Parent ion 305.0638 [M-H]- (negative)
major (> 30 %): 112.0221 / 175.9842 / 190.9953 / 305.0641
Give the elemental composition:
C11H18N2O4S2
Annotate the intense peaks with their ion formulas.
190.9953 C5H7N2O2S2-, 175.9842 C5H6NO2S2-, 112.0221 C5H6NS-
Which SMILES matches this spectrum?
CCc1ncc(S(=O)(=O)NC(CC(C)C)C(=O)O)s1
Identity:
(2S)-2-(2-ethyl-1,3-thiazole-5-sulfonamido)-4-methylpentanoic acid
Instrument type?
Bruker timsTOF Pro 2
CE:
20 eV
CCS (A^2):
166.8
